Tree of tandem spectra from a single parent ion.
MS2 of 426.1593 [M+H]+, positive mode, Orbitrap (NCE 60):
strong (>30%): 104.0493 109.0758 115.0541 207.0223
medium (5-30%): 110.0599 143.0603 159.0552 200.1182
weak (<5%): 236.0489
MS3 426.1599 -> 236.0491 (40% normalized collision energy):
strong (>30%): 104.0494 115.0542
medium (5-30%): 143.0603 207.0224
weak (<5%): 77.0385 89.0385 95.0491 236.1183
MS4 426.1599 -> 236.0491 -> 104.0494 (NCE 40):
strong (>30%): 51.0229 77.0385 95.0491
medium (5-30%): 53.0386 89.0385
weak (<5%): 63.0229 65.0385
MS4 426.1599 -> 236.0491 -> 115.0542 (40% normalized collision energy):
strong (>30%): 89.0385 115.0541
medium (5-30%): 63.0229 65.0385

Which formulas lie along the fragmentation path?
C21H24N5O3S+ -(C11H14N2O)-> C10H10N3O2S+
Proposed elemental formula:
C21H23N5O3S
Give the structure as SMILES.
c1cccc(-n2cc(S(=O)(=O)N3CCCC(C(=O)Nc4ccc(C)cn4)C3)cn2)c1
